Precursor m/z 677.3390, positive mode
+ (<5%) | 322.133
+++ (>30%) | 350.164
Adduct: [2M+Na]+
Formula: C19H22FN3O
Smiles: O=C(N1CCCC1Cn1cccn1)C1(c2cccc(F)c2)CCC1
Instrument: Bruker timsTOF Pro 2
Collision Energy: stepped 20/40/60 eV
Ccs: 249.2
